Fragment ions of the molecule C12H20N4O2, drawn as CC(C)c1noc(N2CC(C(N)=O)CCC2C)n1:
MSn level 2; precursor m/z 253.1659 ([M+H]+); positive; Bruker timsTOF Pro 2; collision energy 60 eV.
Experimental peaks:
strong (>30%): 69.008 [C2HN2O+] 77.039 [C6H5+] 79.054 [C6H7+] 81.070 [C6H9+] 82.029 [C4H4NO+]
medium (5-30%): 78.033 [C5H4N+] 80.049 [C5H6N+] 91.054 [C7H7+] 94.066 [C6H8N+] 95.049 [C6H7O+]
weak (<5%): 65.038 [C5H5+] 66.047 [C5H6+] 67.054 [C5H7+] 68.049 [C4H6N+] 70.029 [C3H4NO+] 82.065 [C5H8N+] 93.057 [C6H7N+] 96.044 [C5H6NO+] 96.081 [C6H10N+]
CCS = 154.9
